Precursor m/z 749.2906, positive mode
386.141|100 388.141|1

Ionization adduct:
[2M+Na]+
Give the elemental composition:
C19H25NO4S
Q: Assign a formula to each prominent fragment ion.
386.141 C19H25NNaO4S+
Instrument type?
Bruker timsTOF Pro 2
CE:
40 eV
Collision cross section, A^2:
252.5
